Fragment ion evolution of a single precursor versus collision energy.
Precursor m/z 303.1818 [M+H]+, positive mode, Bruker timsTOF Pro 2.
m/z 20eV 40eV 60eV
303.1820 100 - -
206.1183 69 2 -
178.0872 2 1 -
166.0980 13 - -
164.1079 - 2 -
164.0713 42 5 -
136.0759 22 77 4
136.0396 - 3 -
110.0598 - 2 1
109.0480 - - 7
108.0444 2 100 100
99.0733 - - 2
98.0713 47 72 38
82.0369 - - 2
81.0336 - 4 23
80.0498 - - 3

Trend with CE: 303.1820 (C16H23N4O2+) dominant early, 108.0444 (C6H6NO+) dominant late.
1. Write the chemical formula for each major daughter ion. 206.1183 C12H16NO2+; 166.0980 C8H12N3O+; 164.0713 C9H10NO2+; 136.0759 C8H10NO+; 108.0444 C6H6NO+; 98.0713 C4H8N3+
2. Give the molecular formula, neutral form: C16H22N4O2
3. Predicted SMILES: CCOc1ccc(NC(=O)CC(C)n2nc(C)nc2C)cc1
